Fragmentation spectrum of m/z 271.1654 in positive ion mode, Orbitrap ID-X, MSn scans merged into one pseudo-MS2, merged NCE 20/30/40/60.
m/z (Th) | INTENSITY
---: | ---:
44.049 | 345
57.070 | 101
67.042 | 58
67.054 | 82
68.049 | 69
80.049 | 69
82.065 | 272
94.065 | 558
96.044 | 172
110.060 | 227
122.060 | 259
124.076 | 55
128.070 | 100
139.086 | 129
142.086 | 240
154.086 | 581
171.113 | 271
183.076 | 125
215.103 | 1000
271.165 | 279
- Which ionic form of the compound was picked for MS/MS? [M+H]+
- Precursor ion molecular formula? C13H23N2O4+
- Empirical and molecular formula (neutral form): C13H22N2O4
- IHD? 4
- Which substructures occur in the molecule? ester; methoxy; secondary amine; carbamate; pyrrolidine
- Resolved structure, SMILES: COC(=O)C1CNCC12CN(C(=O)OC(C)(C)C)C2
